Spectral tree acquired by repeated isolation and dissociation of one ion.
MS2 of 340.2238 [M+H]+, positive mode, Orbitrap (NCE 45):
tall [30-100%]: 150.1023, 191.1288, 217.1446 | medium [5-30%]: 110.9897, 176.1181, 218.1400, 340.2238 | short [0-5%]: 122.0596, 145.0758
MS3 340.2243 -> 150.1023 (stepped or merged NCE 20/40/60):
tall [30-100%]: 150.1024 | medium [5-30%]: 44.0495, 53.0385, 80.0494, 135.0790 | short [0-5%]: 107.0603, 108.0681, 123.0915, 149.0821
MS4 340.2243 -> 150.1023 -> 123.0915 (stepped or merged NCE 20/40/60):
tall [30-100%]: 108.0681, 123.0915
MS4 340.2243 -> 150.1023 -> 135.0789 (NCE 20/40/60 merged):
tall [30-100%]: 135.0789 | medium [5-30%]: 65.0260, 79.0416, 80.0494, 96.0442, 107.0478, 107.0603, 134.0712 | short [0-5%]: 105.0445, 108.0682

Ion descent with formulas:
C18H26N7+ -(C10H14N4)-> C8H12N3+ -(CHN)-> C7H11N2+
C18H26N7+ -(C10H14N4)-> C8H12N3+ -(CH3)-> C7H9N3+
Q: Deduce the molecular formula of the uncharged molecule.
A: C18H25N7
Q: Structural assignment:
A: CCc1cc(N2CCN(c3nccc(N4CCCC4)n3)CC2)ncn1
